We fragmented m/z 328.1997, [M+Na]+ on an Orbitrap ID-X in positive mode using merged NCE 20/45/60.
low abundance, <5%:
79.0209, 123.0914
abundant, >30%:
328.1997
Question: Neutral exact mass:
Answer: 305.2103
Question: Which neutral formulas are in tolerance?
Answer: C17H27N3O2 (+0.5 ppm), C10H27N9S (-1.7 ppm), C14H28FN3O3 (-3.2 ppm), C12H28ClN7 (+3.3 ppm), C15H32NO3P (-4.9 ppm)
Question: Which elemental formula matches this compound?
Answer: C17H27N3O2
Question: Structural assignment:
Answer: n1(CCOC)nccc1C12CCC(C1)C2C(=O)N(CC)CC
